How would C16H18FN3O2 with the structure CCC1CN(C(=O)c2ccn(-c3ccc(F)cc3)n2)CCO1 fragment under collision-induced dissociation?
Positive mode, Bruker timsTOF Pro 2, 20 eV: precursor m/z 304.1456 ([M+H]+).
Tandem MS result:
mz,intensity,formula
98.097,77,C6H12N+
189.046,999,C10H6FN2O+
232.089,224,C12H11FN3O+
233.073,115,C12H10FN2O2+
233.100,59,
250.099,77,C12H13FN3O2+
304.146,905,C16H19FN3O2+
Ion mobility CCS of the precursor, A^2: 171.9
